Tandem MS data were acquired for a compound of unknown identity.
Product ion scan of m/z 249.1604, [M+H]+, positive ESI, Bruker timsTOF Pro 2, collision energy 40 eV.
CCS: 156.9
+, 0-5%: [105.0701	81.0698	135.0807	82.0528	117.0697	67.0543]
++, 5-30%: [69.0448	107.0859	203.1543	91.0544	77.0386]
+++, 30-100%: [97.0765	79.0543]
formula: C14H20N2O2
smiles: CCc1cnn(C2(C(=O)O)CC3CCC(C3)C2)c1
